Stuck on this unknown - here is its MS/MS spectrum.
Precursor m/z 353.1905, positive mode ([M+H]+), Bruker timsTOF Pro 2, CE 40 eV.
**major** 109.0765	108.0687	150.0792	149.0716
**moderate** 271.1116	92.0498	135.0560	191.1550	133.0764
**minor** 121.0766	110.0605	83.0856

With [M+H]+ as the ion type, we get M = 353.1905 - 1.0073 = 352.1832.
Elemental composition C18H28N2O3S (+3.3 ppm, RDBE 6), picked from 43 formulas within 10 ppm.
Top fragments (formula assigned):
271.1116 C12H19N2O3S+, loss of C6H10
150.0792 C8H10N2O+, loss of C10H19O2S
149.0716 C8H9N2O+, loss of C10H20O2S
109.0765 C6H9N2+, loss of C12H20O3S
108.0687 C6H8N2+, loss of C12H21O3S
Annotation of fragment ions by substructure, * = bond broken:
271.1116 *N=c1cc(C)ccn1C(=O)CS(=O)(=O)CC(C)C
150.0792 *CC(=O)n1ccc(C)cc1=N*
149.0716 *CC(=O)n1ccc(C)cc1=N*
109.0765 *N=c1cc(C)ccn1*
Candidate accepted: Cc1ccn(C(=O)CS(=O)(=O)CC(C)C)c(=NC2CCCCC2)c1, C18H28N2O3S.
